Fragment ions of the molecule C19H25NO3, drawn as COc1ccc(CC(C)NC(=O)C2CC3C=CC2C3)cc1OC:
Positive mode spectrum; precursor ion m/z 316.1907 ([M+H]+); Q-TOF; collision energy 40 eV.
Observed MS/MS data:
179.107; 84
164.083; 26
151.076; 100
149.060; 4
148.088; 11
147.081; 11
138.068; 18
136.052; 15
132.057; 4
124.052; 2
121.065; 8
119.086; 2
117.070; 3
107.049; 3
93.070; 5
91.055; 8
77.039; 2
CCS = 174.9
